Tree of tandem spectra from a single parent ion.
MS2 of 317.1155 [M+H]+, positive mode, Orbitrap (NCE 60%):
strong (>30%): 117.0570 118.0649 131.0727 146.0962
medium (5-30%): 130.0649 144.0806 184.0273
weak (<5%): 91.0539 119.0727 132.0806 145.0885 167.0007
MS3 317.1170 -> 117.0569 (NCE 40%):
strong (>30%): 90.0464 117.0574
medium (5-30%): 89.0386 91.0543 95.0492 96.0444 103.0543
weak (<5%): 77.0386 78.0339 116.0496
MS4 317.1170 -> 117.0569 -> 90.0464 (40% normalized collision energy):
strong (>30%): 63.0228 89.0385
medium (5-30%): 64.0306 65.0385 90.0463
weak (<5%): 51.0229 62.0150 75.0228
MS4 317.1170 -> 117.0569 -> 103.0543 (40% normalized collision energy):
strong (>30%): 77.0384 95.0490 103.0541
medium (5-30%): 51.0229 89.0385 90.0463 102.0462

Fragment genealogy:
C16H18ClN4O+ -(C8H11ClN3O)-> C8H7N+ -(CHN)-> C7H6+
C16H18ClN4O+ -(C8H11ClN3O)-> C8H7N+ -(N)-> C8H7+
- Elemental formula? C16H17ClN4O
- Deduced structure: NC(=O)c1cnc(N2CCC(c3ccccn3)CC2)c(Cl)c1
